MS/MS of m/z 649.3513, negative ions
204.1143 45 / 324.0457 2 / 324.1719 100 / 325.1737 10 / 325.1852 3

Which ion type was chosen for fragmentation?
[2M-H]-
Proposed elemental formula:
C19H23N3O2
Can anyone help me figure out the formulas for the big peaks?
324.1719 C19H22N3O2-, 204.1143 C11H14N3O-
Which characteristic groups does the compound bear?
amide, phenol, benzene ring, pyrazole
Molecular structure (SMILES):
N(Cc1ccc(O)c(C)c1)C(=O)C1C2CCC1(c1ccnn1C)C2
MS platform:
Bruker timsTOF Pro 2
Collision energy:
20 eV
Collision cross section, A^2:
251.7
